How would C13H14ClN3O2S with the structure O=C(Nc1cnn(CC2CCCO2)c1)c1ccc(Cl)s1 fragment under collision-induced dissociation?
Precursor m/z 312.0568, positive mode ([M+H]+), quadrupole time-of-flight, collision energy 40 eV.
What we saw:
{67.0548 : 5, 85.0655 : 9, 110.0354 : 2, 118.9722 : 2, 144.9513 : 100, 210.9733 : 2, 211.9809 : 10, 228.0001 : 17, 239.9997 : 2}
